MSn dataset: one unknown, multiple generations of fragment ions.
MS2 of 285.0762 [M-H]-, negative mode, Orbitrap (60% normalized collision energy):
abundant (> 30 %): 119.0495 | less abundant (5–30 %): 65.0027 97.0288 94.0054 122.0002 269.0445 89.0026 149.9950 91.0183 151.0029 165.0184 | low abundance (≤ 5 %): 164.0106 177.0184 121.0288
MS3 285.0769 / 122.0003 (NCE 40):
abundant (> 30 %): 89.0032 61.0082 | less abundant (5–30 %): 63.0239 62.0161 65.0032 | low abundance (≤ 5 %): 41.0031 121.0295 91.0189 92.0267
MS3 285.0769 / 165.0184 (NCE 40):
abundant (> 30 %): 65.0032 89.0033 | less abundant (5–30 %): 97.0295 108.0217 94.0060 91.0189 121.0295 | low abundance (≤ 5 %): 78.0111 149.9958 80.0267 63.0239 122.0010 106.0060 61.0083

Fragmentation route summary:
C16H13O5-, minus C10H11O2 gives C6H2O3-
C16H13O5-, minus C8H8O gives C8H5O4-
Question: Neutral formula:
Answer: C16H14O5
Question: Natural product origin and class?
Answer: Shikimates and Phenylpropanoids; Flavonoids; Chalcones
Question: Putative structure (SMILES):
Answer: COc1cc(O)cc(O)c1C(=O)C=Cc1ccc(O)cc1
Question: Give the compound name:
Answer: Helichrysetin
